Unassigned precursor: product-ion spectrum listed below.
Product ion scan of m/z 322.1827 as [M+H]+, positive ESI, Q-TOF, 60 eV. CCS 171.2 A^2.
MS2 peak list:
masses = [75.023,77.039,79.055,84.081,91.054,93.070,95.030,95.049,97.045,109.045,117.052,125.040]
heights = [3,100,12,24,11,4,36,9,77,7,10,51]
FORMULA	C15H25F2NO4
SMILES	COCC1CN(C(=O)C(F)(F)C2(O)CCCC2)CC(C)(C)O1
